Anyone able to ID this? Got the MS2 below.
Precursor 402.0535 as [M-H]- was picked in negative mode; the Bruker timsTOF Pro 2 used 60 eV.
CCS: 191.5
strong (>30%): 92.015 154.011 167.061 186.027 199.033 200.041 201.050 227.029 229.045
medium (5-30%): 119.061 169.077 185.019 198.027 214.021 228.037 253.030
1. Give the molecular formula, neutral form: C19H12F3N3O2S
2. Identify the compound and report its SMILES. c1(-c2ccco2)nc(C)c2c(C)c(C(=O)Nc3ccc(F)c(F)c3F)sc2n1
